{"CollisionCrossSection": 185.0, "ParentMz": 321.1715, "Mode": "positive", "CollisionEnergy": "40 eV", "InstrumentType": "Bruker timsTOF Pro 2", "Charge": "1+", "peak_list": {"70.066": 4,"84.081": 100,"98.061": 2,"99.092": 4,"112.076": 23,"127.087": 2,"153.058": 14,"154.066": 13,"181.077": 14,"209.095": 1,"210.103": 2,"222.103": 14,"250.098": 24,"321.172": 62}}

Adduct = [M+H]+
Formula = C19H20N4O
Precursor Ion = C19H21N4O+
Diagnostic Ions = 70.066 = pyrrolinium (proline/pyrrolidine immonium)
Smiles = n1c(C)nc(-c2ccc3ccccc3c2)n1CC(=O)N1CCCC1
